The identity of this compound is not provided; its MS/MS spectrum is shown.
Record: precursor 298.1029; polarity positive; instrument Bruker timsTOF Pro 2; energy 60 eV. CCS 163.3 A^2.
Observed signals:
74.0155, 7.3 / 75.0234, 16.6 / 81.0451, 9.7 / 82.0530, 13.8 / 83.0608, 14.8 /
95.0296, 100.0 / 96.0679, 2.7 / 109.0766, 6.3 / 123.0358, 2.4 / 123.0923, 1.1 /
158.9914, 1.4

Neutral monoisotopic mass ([M+H]+): 298.1029 - 1.0073 = 297.0956 Da
Mass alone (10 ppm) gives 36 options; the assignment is C13H16FN3O2S, error +3.0 ppm, RDBE 7.
With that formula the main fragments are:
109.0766 C6H9N2+, loss of C7H8FNO2S
95.0296 C6H4F+, loss of C7H13N3O2S
83.0608 C4H7N2+, loss of C9H10FNO2S
82.0530 C4H6N2+, loss of C9H11FNO2S
81.0451 C4H5N2+, loss of C9H12FNO2S
75.0234 C6H3+, loss of C7H14FN3O2S
These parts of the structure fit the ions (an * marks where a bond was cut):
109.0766 *CCn1ccnc1C
95.0296 *c1cccc(F)c1
83.0608 *n1ccnc1C
82.0530 *n1ccnc1C
The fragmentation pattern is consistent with Cc1nccn1CCCNS(=O)(=O)c1cccc(F)c1, formula C13H16FN3O2S.
